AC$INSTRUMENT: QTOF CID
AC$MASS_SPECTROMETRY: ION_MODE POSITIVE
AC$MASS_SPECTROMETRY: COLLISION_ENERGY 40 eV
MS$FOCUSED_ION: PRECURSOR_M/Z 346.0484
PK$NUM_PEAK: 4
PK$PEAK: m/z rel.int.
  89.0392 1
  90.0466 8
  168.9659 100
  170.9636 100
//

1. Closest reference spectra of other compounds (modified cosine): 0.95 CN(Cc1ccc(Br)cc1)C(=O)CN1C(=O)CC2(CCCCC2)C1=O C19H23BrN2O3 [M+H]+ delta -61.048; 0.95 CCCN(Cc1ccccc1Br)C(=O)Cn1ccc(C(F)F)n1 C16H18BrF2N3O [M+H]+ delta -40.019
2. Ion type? [M+H]+
3. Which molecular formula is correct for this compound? C14H20BrNO2S
4. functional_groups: sulfone; tertiary amine; benzene ring; aryl bromide
5. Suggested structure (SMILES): CCCN(Cc1ccc(Br)cc1)C1CCS(=O)(=O)C1
